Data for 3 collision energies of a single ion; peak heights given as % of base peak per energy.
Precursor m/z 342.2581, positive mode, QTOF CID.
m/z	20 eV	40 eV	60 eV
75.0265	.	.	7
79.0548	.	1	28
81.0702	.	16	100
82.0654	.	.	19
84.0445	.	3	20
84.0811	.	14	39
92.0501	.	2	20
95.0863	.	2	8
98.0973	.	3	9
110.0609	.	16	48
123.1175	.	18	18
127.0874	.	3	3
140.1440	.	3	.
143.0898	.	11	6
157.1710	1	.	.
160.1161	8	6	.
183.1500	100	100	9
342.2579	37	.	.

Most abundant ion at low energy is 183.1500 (C10H19N2O+); at high energy it is 81.0702 (C6H9+).
Adduct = [M+H]+
Fragments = 183.1500 C10H19N2O+; 143.0898 C8H15S+; 123.1175 C9H15+; 110.0609 C6H8NO+; 92.0501 C6H6N+; 84.0811 C5H10N+; 84.0445 C4H6NO+; 82.0654 C5H8N+
Formula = C18H35N3OS
Smiles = CCSC1CCCCC1NC(=O)NC1CC(C)(C)NC(C)(C)C1
Name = 3-[2-(ethylsulfanyl)cyclohexyl]-1-(2,2,6,6-tetramethylpiperidin-4-yl)urea
